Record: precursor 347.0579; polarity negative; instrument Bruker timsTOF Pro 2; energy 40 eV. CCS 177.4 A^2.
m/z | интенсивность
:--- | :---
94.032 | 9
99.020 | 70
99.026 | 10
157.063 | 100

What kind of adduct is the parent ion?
[M-H]-
Formula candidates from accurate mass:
C11H19Cl2FN2O5 (-0.9 ppm), C14H18Cl2N2O4 (+2.3 ppm), C14H5FN10O (+5.7 ppm); 121 CHNOPSFCl formulas within 10 ppm
Formula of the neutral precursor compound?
C14H18Cl2N2O4
Key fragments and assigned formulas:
157.063 C6H9N2O3-; 94.032 C5H4NO-
Q: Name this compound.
2-[(2,5-dichlorophenyl)formamido]-3-hydroxy-N-(1-hydroxypropan-2-yl)butanamide
Canonical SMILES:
CC(CO)NC(=O)C(NC(=O)c1cc(Cl)ccc1Cl)C(C)O
